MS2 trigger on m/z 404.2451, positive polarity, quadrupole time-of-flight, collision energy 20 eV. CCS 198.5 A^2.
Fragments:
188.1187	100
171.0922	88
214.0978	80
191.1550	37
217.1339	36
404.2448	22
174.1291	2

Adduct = [M+H]+
Candidate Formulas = C13H34FN7O4S (+0.3 ppm), C24H29N5O (+1.5 ppm), C16H33F4N5S (-3.6 ppm), C24H34FNOS (+8.2 ppm); 47 CHNOPSFCl formulas within 10 ppm
Formula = C24H29N5O
Precursor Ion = C24H30N5O+
Rdbe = 13
Smiles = Cn1ccnc1C(NC(=O)NC1CCN(Cc2ccccc2)CC1)c1ccccc1
